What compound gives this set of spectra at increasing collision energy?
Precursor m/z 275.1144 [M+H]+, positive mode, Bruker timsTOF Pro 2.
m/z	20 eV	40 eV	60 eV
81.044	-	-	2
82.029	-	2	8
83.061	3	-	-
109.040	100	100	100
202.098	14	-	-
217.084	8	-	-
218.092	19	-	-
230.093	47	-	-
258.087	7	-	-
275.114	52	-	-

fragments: 230.093 C12H12N3O2+; 218.092 C11H12N3O2+; 202.098 C11H12N3O+; 109.040 C5H5N2O+
formula: C13H14N4O3
smiles: C(Oc1ccc(NC(=O)c2cnn(C)c2)cc1)C(N)=O
